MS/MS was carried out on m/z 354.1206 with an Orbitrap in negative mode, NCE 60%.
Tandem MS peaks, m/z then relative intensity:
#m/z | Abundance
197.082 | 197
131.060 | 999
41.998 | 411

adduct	[M-H]-
neutral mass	355.1281
candidate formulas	C13H22FNO9 (0.0 ppm), C17H17N5O4 (-0.5 ppm), C10H22F4N3O4P (-1.5 ppm), C18H18FN5S (+3.3 ppm); 36 CHNOPSFCl formulas within 5 ppm
formula	C17H17N5O4
precursor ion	C17H16N5O4-
diagnostic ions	41.998 = cyanate
groups	carboxylic acid; aniline nitrogen; benzene ring; imidazole; pyrimidine
smiles	Cc1ccccc1N1CCn2c1nc1c2c(=O)n(CC(=O)O)c(=O)n1C
